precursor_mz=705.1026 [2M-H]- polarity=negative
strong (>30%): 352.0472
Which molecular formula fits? C13H14F3NO5S
For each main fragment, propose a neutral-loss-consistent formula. 352.0472 C13H13F3NO5S-
Instrument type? Bruker timsTOF Pro 2
Energy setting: 20 eV
Collision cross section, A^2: 230.2
